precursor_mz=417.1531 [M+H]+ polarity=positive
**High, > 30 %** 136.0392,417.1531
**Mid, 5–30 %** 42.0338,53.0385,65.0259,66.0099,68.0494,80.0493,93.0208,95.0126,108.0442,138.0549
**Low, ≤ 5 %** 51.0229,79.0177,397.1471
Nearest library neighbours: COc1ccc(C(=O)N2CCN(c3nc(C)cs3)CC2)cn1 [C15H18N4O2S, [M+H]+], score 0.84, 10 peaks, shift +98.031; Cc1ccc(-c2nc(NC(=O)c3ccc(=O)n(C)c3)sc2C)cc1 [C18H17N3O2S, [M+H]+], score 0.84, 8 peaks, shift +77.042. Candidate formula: C21H19F3N4O2. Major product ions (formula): 138.0549 C7H8NO2+, 136.0392 C7H6NO2+, 108.0442 C6H6NO+, 80.0493 C5H6N+, 66.0099 C4H2O+, 65.0259 C4H3N+, 53.0385 C4H5+, 42.0338 C2H4N+. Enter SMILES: COc1ccc(C(=O)N2CCCn3nc(-c4ccc(C(F)(F)F)cc4)cc3C2)cn1. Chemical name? 2-METHOXY-5-{2-[4-(TRIFLUOROMETHYL)PHENYL]-4H,5H,6H,7H,8H-PYRAZOLO[1,5-A][1,4]DIAZEPINE-5-CARBONYL}PYRIDINE. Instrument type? Orbitrap ID-X, MSn scans merged into one pseudo-MS2. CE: merged NCE 20/40/45/60.
